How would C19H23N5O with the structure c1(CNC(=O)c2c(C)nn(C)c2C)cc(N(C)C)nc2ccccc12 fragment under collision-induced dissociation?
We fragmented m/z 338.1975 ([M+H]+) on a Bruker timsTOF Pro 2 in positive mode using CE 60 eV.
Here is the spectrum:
**ABUNDANT [> 30 %]** 137.072 [C7H9N2O+]
**LESS ABUNDANT [5–30 %]** 115.055	129.064	130.066 [C9H8N+]	170.083 [C11H10N2+]	200.119 [C12H14N3+]
CCS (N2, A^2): 187.9
